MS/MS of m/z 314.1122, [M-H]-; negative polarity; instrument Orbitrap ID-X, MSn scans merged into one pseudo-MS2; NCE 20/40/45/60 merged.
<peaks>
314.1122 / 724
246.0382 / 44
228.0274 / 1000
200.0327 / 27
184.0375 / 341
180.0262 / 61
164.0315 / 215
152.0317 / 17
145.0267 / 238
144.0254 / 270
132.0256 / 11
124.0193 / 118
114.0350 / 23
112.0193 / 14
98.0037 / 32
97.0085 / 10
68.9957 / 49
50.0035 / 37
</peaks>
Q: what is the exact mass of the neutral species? 315.1195
Which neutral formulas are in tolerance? C14H16F3N3O2 (0.0 ppm), C12H13N9O2 (+0.8 ppm), C9H22FN5O2S2 (-1.3 ppm), C16H20ClF2NO (-2.1 ppm); 24 CHNOPSFCl formulas within 5 ppm
Top-ranked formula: C14H16F3N3O2
Propose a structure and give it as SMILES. NC1CCN(C(=O)CNC(=O)c2cccc(C(F)(F)F)c2)C1
